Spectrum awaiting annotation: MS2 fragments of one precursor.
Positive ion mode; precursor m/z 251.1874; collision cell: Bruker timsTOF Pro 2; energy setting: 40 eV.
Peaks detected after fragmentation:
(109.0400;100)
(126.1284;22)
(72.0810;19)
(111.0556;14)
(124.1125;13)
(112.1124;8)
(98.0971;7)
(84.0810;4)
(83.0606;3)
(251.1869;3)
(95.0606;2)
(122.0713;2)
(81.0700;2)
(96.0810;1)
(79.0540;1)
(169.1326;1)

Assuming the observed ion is [M+H]+, M is 251.1874 - 1.0073 = 250.1801 Da.
At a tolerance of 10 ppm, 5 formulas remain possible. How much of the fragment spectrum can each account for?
C10H23FN4O2 -1.5 ppm, 30%
C13H22N4O +3.0 ppm, 99%
C11H27N2O2P -3.6 ppm, 30%
Consensus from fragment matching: C13H22N4O (+3.0 ppm error, RDBE 5).
Key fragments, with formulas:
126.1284 C8H16N+, loss of C5H7N3O
124.1125 C8H14N+, loss of C5H9N3O
111.0556 C5H7N2O+, loss of C8H16N2
109.0400 C5H5N2O+, loss of C8H18N2
72.0810 C4H10N+, loss of C9H13N3O
The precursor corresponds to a C13H22N4O species with structure CCN1CCCC(CNC(=O)c2ccn(C)n2)C1.
